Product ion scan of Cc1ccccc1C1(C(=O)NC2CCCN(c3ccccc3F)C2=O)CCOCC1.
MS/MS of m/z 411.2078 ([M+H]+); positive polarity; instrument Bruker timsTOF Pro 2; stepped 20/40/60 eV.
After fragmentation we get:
strong (>30%): 411.2088 [C24H28FN2O3+] 209.1095 [C11H14FN2O+] 175.1127 131.0865 164.0879 [C10H11FN+] 105.0709
medium (5-30%): 119.0865 157.1020 145.1021 117.0708 142.0787 219.0938 [C12H12FN2O+]
